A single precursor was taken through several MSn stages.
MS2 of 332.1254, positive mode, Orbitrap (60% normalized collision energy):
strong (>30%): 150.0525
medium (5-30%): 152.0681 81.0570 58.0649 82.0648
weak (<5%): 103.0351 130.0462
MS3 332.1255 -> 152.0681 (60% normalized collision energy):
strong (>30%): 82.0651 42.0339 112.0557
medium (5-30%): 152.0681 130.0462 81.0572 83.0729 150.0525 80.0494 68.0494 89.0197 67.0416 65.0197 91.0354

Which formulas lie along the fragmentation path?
C11H21F3N3O3S+ -(C5H12N2O3S)-> C6H9F3N+
{"adduct": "[M+H]+", "formula": "C11H20F3N3O3S", "smiles": "CN(C)S(=O)(=O)C1CN(CC(=O)NCC)CC1C(F)(F)F"}
